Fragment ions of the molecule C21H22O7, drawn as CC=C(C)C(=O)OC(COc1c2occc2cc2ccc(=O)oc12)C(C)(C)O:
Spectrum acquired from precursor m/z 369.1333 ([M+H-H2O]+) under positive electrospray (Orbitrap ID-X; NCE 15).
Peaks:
269.0812	100	C16H13O4+
83.0489	27	C5H7O+
369.1340	23	C21H21O6+
167.1068	20	C10H15O2+
241.0863	19	C15H13O3+
201.0184	5	C11H5O4+
199.0758	4
227.0705	4	C14H11O3+
203.0341	4	C11H7O4+
287.0911	3	C16H15O5+
55.0542	2	C4H7+
